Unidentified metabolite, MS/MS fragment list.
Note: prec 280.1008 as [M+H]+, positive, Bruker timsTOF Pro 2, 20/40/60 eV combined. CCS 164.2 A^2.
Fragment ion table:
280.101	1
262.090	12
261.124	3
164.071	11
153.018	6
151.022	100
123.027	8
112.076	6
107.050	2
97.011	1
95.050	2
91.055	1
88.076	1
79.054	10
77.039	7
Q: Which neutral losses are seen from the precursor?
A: H2O (water) to 262.090
Q: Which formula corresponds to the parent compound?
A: C14H17NO3S
Q: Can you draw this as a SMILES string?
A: O=C(NC1CCCC1C(=O)O)c1cc2c(s1)CCC2
